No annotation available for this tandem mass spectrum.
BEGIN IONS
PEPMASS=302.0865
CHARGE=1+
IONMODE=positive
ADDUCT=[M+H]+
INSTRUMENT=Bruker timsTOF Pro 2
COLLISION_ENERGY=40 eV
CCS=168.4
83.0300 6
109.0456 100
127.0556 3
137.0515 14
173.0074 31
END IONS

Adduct [M+H]+ -> M = 302.0865 - 1.0073 = 301.0792 Da
For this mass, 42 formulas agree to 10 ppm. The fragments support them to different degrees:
C12H14F2N3O2P +0.2 ppm, 100%
C11H10F3N5O2 +1.9 ppm, 100%
C13H16FNO4S +2.7 ppm, 100%
C14H9F2N5O +5.7 ppm, 100%
Peak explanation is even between C13H16FNO4S and C11H10F3N5O2. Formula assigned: C13H16FNO4S (+2.7 ppm, RDBE 6).
Formulas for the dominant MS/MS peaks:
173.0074 C7H6FO2S+, loss of C6H11NO2
137.0515 C4H11NO2S+, loss of C9H6FO2
109.0456 C7H6F+, loss of C6H11NO4S; fluorobenzyl
Fragment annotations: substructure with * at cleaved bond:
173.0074 *S(=O)(=O)c1ccc(F)c(C)c1
109.0456 *c1ccc(F)c(C)c1
Final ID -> C1CCC1N(CC(=O)O)S(=O)(=O)c1ccc(F)c(C)c1 | C13H16FNO4S
